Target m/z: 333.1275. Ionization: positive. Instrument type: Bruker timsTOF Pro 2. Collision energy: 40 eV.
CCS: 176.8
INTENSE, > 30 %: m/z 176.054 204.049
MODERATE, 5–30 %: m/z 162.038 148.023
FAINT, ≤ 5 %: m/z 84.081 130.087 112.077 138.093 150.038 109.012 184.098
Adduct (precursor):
[M+H]+
Identify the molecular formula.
C17H20N2O3S
Top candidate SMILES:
CC1(C(=O)O)CCN(C(=O)CCCc2nc3ccccc3s2)C1
